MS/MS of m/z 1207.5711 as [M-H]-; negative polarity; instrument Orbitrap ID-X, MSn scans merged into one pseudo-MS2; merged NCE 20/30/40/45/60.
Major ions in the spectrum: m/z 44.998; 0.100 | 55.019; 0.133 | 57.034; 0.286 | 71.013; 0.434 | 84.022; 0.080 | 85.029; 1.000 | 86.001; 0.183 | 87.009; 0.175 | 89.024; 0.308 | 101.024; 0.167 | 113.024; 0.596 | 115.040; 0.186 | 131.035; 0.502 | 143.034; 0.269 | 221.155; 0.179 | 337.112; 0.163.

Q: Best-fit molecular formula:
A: C57H92O27
Q: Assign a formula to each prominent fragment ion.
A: 131.035 C5H7O4-; 113.024 C5H5O3-; 89.024 C3H5O3-; 85.029 C4H5O2-; 71.013 C3H3O2-
Q: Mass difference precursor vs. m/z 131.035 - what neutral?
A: C52H84O23
Q: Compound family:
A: Terpene glycosides
Q: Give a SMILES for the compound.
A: CC1OC(OC2C(OC(=O)C34CCC(C)(C)CC3C3=CCC5C6(C)CC(O)C(OC7OC(CO)C(O)C(O)C7O)C(C)(CO)C6C(O)CC5(C)C3(C)CC4)OCC(O)C2O)C(O)C(O)C1OC1OCC(O)C(OC2OCC(O)(CO)C2O)C1O
Q: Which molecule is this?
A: Butyroside A
